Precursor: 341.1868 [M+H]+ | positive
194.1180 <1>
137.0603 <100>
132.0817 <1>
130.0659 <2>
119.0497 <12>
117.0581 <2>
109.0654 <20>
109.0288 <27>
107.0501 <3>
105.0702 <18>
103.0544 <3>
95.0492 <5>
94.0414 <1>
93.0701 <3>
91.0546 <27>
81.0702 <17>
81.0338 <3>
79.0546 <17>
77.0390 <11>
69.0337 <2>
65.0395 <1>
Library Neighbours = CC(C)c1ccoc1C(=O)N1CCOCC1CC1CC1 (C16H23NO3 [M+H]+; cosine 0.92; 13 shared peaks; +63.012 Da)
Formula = C20H24N2O3
Fragments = 137.0603 C8H9O2+; 119.0497 C8H7O+; 109.0654 C7H9O+; 105.0702 C8H9+; 91.0546 C7H7+; 81.0702 C6H9+; 79.0546 C6H7+; 77.0390 C6H5+
Diagnostic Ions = 91.0546 = benzyl/tropylium, 77.0390 = phenyl
Rdbe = 10
Name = 3-benzyl-4-[3-(propan-2-yl)furan-2-carbonyl]-1,4-diazepan-2-one
Smiles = CC(C)c1ccoc1C(=O)N1CCCNC(=O)C1Cc1ccccc1
Instrument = Bruker timsTOF Pro 2
Collision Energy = 60 eV
Ccs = 180.2
